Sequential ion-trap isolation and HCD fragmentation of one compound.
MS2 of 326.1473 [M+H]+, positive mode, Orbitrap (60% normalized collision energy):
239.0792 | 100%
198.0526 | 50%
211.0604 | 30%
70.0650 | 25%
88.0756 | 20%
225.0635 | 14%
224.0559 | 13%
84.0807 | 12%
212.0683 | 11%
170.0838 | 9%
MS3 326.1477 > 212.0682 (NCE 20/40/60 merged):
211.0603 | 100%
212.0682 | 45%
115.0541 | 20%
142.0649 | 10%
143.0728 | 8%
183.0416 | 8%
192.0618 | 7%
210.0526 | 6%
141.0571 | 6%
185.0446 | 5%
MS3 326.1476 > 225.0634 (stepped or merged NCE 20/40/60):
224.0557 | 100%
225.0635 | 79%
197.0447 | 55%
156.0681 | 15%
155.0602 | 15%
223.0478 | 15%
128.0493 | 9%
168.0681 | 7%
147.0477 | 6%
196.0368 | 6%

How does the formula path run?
C16H19F3N3O+ -(C5H11NO)-> C11H8F3N2+
FORMULA	C16H18F3N3O
SMILES	FC(F)(F)c1ccc2c(N3CCN(CCO)CC3)ccnc2c1
